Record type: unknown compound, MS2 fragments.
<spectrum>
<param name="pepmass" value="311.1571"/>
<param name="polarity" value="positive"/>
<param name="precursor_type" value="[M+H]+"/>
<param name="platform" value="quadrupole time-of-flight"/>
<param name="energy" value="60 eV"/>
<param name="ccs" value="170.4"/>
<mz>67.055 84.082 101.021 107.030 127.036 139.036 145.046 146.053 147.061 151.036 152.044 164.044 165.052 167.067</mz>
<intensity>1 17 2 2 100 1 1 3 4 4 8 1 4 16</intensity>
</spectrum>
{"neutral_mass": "310.1493", "precursor_ion": "C16H21F2N2O2+", "fragments": "167.067 C10H9F2+; 165.052 C10H7F2+; 152.044 C9H6F2+; 127.036 C7H5F2+; 84.082 C5H10N+", "formula": "C16H20F2N2O2", "rdbe": "7", "groups": "alcohol, urea, benzene ring, aryl fluoride", "smiles": "c12cc(F)cc(F)c1CCCC2NC(=O)NC1CCCC1O"}
